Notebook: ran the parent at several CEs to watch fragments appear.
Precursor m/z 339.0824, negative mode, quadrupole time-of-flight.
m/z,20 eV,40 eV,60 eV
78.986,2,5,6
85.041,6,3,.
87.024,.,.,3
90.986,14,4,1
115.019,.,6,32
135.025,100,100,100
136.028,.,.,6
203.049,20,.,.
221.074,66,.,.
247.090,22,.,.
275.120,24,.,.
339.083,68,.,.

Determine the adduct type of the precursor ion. [M-H]-
Determine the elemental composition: C15H17FN2O4S
Which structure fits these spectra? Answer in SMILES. O=C(NCCN1CCS(=O)(=O)CC1)c1cc2cc(F)ccc2o1
